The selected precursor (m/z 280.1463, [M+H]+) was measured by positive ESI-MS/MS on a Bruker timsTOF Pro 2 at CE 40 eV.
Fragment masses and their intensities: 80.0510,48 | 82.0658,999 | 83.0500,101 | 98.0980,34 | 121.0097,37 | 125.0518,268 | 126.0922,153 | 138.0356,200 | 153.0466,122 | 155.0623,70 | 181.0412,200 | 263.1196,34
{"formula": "C14H18FN3O2", "smiles": "NC(=O)c1ccc(NC(=O)CC2CCNCC2)cc1F"}
